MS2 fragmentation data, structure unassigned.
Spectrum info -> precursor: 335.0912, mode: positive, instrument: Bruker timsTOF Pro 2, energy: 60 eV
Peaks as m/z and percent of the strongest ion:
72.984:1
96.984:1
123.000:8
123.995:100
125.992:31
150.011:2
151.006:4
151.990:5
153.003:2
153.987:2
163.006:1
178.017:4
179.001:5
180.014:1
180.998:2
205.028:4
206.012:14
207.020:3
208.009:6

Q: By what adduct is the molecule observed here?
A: [M+H]+
Q: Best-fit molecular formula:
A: C15H15ClN4O3
Q: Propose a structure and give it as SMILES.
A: COC(=O)C1(CNC(=O)c2cc(Cl)ccc2-n2cncn2)CC1
Q: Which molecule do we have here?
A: methyl 1-({[5-chloro-2-(1H-1,2,4-triazol-1-yl)phenyl]formamido}methyl)cyclopropane-1-carboxylate
